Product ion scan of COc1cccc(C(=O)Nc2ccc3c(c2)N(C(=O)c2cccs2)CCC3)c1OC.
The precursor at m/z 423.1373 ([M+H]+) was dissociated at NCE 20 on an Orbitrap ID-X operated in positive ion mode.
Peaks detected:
423.137 8 C23H23N2O4S+
357.145 7
311.103 6 C17H15N2O4+
165.055 100 C9H9O3+
